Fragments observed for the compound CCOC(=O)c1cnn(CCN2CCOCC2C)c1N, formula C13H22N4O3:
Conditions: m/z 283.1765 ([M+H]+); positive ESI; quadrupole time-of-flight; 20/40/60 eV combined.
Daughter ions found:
m/z: 70.065 128.107 237.135 283.177
Rel. Int.: 0.10 1.00 0.06 0.42
label: [C4H8N+] [C7H14NO+] [C11H17N4O2+] [C13H23N4O3+]
